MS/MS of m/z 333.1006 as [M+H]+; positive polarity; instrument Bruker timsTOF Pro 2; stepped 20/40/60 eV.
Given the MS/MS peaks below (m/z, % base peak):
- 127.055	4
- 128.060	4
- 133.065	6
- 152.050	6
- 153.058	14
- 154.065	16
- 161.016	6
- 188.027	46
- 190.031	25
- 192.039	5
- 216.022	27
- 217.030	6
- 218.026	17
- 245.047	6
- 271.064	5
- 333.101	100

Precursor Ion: C17H18ClN2O3+
Fragments: 271.064 C15H12ClN2O+; 245.047 C13H10ClN2O+; 216.022 C12H7ClNO+; 188.027 C11H7ClN+; 154.065 C11H8N+; 153.058 C11H7N+; 152.050 C11H6N+
Formula: C17H17ClN2O3
Rdbe: 10
Smiles: O=C(NCC1COCCO1)c1cncc(-c2ccc(Cl)cc2)c1
